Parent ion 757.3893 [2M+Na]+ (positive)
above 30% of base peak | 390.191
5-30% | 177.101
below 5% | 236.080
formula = C20H25N5O2
smiles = CN1CC2C(CCCN2C(=O)NCCc2ccc(-n3cccn3)cc2)C1=O
instrument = Bruker timsTOF Pro 2
collision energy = stepped 20/40/60 eV
ccs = 257.1
